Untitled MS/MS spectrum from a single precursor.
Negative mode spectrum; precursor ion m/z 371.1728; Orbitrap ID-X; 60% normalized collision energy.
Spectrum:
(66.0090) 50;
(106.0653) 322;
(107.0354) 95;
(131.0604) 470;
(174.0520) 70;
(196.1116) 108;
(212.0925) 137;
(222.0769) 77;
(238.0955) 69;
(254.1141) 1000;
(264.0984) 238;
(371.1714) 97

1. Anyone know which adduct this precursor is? [M-H]-
2. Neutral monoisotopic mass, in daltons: 372.1811
3. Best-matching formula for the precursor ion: C20H19N8-
4. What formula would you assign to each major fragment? 264.0984 C13H10N7-, 254.1141 C12H12N7-, 174.0520 C6H4N7-, 106.0653 C7H8N-
5. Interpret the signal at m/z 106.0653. C7H8N-
6. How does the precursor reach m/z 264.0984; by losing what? C7H9N
7. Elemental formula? C20H20N8
8. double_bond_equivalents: 15
9. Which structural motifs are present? aniline nitrogen, benzene ring
10. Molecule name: GNF-Pf-285
11. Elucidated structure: Cc1ccc(Nc2nc3c(N)nnc(N)c3nc2Nc2ccc(C)cc2)cc1
